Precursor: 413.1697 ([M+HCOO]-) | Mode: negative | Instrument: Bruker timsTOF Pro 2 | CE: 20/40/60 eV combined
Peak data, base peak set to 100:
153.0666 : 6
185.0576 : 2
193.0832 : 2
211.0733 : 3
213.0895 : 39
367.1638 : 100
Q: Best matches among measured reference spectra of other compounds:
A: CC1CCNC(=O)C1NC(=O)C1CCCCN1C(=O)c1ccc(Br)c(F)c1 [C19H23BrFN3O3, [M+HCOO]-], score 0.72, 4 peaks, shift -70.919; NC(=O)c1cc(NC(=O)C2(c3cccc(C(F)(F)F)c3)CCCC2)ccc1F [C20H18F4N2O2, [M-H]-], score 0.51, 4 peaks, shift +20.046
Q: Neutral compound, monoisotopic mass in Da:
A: 368.1712
Q: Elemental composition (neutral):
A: C19H23F3N2O2
Q: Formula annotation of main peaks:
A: 367.1638 C19H22F3N2O2-, 213.0895 C12H12F3-, 211.0733 C12H10F3-, 153.0666 C7H9N2O2-
Q: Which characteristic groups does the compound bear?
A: amide, benzene ring, trifluoromethyl
Q: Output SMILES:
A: C(CNC(=O)C1(c2cccc(C(F)(F)F)c2)CCCC1)NC(=O)C1CC1
